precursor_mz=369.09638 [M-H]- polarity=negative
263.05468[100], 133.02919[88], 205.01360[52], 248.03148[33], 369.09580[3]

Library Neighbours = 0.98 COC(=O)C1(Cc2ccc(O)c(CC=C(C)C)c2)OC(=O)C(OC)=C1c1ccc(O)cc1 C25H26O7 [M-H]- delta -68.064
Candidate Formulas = C19H21F3S2 (-0.1 ppm), C13H20F6O3S (-0.2 ppm), C13H23FN2O5S2 (+1.1 ppm), C13H21ClF2N4O2S (-1.4 ppm), C20H18O7 (-4.3 ppm); 63 CHNOPSFCl formulas within 5 ppm
Formula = C20H18O7
Precursor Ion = C20H17O7-
Fragments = 263.05468 C13H11O6-, 205.01360 C10H5O5-, 133.02919 C8H5O2-
Class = Fatty acid esters
Groups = ester, lactone, phenol, methoxy, benzene ring
Name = 2-O-methylbutyrolactone II
Smiles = COC(=O)C1(Cc2ccc(O)cc2)OC(=O)C(OC)=C1c1ccc(O)cc1
Main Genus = Aspergillus
Instrument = Orbitrap ID-X
Collision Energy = merged NCE 15/20/60
